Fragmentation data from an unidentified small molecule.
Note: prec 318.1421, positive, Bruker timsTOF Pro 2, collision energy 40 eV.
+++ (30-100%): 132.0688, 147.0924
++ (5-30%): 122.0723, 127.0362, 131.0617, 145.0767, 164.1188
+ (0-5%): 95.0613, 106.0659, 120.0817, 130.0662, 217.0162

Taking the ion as [M+H]+, the neutral mass is 318.1421 - 1.0073 = 317.1348 Da.
Mass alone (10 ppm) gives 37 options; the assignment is C17H17F2N3O, error +2.7 ppm, RDBE 10.
With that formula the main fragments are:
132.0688 C8H8N2+, loss of C9H10F2NO
127.0362 C7H5F2+, loss of C10H13N3O
Fragment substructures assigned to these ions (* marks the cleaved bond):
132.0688 *c1ccnc(C(*)C2CC2)n1
127.0362 *Cc1ccc(F)c(F)c1
Assigned: N-[cyclopropyl(4-methylpyrimidin-2-yl)methyl]-2-(3,4-difluorophenyl)acetamide / C17H17F2N3O / Cc1ccnc(C(NC(=O)Cc2ccc(F)c(F)c2)C2CC2)n1
